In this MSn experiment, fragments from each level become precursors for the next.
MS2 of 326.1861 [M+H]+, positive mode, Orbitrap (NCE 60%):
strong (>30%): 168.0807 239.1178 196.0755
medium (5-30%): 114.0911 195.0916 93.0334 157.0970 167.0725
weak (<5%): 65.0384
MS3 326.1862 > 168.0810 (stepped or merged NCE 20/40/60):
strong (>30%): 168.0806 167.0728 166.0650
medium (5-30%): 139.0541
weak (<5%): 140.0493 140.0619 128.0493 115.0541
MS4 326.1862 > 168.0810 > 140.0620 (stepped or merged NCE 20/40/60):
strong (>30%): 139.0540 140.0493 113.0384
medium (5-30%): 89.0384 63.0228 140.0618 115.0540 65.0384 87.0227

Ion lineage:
C19H24N3O2+ -(C7H14N2O2)-> C12H10N+ -(CH2N)-> C11H8+
What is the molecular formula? C19H23N3O2
Structure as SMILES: O=C(NCCN1CCOCC1)N(c1ccccc1)c1ccccc1
